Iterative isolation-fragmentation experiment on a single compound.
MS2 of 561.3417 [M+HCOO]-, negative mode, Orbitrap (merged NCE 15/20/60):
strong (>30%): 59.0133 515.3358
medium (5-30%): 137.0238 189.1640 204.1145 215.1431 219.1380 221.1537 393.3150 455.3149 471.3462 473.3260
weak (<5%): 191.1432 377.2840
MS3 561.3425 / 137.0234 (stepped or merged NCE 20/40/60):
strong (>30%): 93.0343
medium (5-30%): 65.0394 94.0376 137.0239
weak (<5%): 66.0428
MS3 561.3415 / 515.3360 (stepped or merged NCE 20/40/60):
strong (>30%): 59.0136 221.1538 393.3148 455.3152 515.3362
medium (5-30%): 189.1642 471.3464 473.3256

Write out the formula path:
C32H49O8-, minus C25H44O5 gives C7H5O3-
C32H49O8-, minus CH2O2 gives C31H47O6-
formula: C31H48O6
class: Lipids and lipid-like molecules > Steroids and steroid derivatives > Steroid esters
np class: Terpenoids; Triterpenoids; Fusidane triterpenoids
name: fusidic acid
smiles: CC(=O)OC1CC2(C)C(CC(O)C3C4(C)CCC(O)C(C)C4CCC32C)C1=C(CCC=C(C)C)C(=O)O
reported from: Escherichia coli
